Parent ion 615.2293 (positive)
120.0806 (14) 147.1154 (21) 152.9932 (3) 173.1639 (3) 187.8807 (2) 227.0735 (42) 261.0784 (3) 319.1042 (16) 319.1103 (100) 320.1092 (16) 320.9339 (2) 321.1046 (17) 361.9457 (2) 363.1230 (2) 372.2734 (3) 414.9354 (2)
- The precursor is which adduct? [2M+Na]+
- Molecular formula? C14H20N2O3S
- Main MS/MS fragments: 227.0735 C11H15O3S+
- Rings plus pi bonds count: 6
- Which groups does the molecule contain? methoxy, nitrile, sulfonamide, benzene ring
- Write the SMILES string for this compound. C(C)(C)c1cc(S(=O)(=O)N(C)CC#N)c(C)cc1OC
- MS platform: Bruker timsTOF Pro 2
- CE: 60 eV
- Collision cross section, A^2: 247.6
